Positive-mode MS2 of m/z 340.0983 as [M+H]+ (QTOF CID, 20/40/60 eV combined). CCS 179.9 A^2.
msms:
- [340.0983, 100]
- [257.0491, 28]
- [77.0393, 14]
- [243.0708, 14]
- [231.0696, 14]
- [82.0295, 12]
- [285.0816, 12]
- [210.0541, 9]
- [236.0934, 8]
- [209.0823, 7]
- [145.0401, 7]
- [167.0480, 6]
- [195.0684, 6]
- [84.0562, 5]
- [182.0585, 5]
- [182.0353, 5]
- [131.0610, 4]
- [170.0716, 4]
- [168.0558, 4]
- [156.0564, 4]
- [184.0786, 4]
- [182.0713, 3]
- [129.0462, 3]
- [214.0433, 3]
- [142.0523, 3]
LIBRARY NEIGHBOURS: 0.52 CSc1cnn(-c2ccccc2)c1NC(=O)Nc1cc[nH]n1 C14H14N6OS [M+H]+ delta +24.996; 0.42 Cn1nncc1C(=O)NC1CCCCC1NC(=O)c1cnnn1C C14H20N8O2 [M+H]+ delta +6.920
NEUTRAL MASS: 339.0902
FORMULA: C15H13N7OS
DIAGNOSTIC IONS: 77.0393 = phenyl
GROUPS: amide, nitrile, thioether, benzene ring, pyrazole
SMILES: c1cccc(-n2nc(SC)c(C#N)c2NC(=O)c2cnnn2C)c1
NAME: N-[4-cyano-3-(methylsulfanyl)-1-phenyl-1H-pyrazol-5-yl]-1-methyl-1H-1,2,3-triazole-5-carboxamide
